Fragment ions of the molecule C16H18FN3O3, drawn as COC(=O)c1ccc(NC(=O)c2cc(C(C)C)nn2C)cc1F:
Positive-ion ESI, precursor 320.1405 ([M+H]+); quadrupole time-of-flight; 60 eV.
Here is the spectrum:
{80.013, 10}
{81.045, 20}
{83.060, 100}
{93.014, 29}
{106.029, 16}
{108.024, 7}
{108.068, 16}
{109.040, 97}
{109.076, 26}
{113.040, 10}
{121.009, 62}
{135.056, 14}
{136.063, 13}
{137.003, 15}
{137.071, 11}
{138.011, 15}
{140.051, 78}
{151.087, 39}
{164.014, 8}
{272.083, 8}
